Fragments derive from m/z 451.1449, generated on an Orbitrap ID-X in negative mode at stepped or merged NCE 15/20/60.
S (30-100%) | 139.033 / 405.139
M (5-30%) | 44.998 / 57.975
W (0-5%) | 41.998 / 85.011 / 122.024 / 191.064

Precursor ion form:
[M+HCOO]-
Which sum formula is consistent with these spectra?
C22H22N4O2S
Give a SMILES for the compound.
Cc1cc(C)nc(SCc2ccc(C(=O)NCCc3c[nH]c4ccccc34)o2)n1
